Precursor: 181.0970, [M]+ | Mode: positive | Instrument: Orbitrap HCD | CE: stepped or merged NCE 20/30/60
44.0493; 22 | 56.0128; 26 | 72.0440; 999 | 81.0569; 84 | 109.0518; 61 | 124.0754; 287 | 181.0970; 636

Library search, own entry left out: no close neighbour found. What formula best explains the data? C9H13N2O2+. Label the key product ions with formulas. 109.0518 C6H7NO+, 81.0569 C5H7N+, 72.0440 C3H6NO+. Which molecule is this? pyridostigmine. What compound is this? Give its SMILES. CN(C)C(=O)Oc1ccc[n+](C)c1.
